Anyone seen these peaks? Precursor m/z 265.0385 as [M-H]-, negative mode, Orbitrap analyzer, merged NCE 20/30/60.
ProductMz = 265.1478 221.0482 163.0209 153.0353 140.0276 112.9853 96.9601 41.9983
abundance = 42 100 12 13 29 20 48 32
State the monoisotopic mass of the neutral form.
266.0458
Molecular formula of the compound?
C12H11ClN2O3
Compute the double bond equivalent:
8
Structure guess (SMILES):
Cc1ccc(N2N=C(C(=O)O)CCC2=O)cc1Cl
Proposed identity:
1-(3-chloro-4-methylphenyl)-6-oxo-1,4,5,6-tetrahydropyridazine-3-carboxylic acid
